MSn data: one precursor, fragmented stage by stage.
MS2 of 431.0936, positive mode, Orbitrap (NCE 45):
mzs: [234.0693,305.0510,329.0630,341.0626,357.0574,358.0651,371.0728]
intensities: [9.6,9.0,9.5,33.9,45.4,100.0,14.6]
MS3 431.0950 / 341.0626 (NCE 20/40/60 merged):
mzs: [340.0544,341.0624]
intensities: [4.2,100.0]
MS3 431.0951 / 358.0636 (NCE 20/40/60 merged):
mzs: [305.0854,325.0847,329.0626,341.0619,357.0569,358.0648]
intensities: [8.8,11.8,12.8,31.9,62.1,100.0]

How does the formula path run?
C20H20ClN4O3S+, minus C3H6O3 gives C17H14ClN4S+
C20H20ClN4O3S+, minus ClH8NO gives C20H12N3O2S+
ADDUCT: [M+H]+
FORMULA: C20H19ClN4O3S
SMILES: COC(=O)CC1N=C(c2ccc(Cl)cc2)c2c(sc(CO)c2C)-n2c(C)nnc21
